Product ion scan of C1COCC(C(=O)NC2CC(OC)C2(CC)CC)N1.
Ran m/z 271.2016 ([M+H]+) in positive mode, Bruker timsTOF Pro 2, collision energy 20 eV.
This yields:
Mz 271.202 Int 1000 <C14H27N2O3+>
Mz 158.154 Int 397 <C9H20NO+>
Mz 141.128 Int 339 <C9H17O+>
Mz 131.083 Int 48 <C5H11N2O2+>
Mz 126.128 Int 152 <C8H16N+>
Mz 109.102 Int 382 <C8H13+>
Mz 99.080 Int 56 <C6H11O+>
Mz 86.061 Int 842 <C4H8NO+>
Mz 71.051 Int 44 <C4H7O+>
Collision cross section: 170.3
